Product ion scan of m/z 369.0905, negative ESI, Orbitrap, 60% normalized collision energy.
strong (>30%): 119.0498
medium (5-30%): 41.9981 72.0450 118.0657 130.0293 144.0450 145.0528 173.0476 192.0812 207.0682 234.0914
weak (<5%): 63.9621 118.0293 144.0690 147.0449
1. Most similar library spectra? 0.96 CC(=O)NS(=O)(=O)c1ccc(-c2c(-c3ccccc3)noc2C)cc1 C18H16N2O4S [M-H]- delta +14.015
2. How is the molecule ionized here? [M-H]-
3. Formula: C19H18N2O4S
4. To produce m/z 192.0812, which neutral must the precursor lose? C5H7NO4S
5. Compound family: Benzenoids > Benzene and substituted derivatives > Benzenesulfonamides
6. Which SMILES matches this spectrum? o1nc(-c2ccccc2)c(-c2ccc(S(=O)(=O)NC(=O)CC)cc2)c1C
7. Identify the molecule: Parecoxib
